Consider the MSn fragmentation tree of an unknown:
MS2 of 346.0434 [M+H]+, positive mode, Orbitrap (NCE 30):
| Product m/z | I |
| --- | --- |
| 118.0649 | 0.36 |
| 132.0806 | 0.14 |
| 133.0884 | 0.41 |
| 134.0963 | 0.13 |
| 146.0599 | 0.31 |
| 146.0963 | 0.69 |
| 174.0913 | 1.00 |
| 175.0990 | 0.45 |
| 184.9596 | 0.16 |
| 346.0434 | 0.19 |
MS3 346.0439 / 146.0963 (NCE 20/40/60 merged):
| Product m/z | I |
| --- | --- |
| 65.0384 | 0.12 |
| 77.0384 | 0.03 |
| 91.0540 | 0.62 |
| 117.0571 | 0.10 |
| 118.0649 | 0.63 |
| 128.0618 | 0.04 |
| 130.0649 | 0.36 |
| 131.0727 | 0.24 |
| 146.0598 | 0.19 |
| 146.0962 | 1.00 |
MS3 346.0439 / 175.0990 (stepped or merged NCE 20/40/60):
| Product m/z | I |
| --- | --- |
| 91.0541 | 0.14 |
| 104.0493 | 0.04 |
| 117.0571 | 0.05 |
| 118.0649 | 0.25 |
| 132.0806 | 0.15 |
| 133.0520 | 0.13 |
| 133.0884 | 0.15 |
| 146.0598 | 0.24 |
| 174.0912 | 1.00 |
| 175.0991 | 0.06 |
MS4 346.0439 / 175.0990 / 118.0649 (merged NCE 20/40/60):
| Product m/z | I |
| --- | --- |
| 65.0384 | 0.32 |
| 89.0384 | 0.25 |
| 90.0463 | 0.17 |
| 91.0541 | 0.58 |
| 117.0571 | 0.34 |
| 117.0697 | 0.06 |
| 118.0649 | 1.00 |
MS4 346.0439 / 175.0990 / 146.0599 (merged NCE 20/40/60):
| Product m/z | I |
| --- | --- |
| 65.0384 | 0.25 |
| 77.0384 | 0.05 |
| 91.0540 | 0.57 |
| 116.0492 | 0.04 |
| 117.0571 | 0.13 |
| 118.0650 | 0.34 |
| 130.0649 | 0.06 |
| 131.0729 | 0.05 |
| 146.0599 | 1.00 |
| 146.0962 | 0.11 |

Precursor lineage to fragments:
C17H17BrNO2+, minus C7H5BrO2 gives C10H12N+
C17H17BrNO2+, minus C6H4BrO gives C11H13NO+, minus C3H5O gives C8H8N+
C17H17BrNO2+, minus C6H4BrO gives C11H13NO+, minus C2H5 gives C9H8NO+
FORMULA: C17H16BrNO2
SMILES: O=C(COc1ccc(Br)cc1)N1CCCc2ccccc21
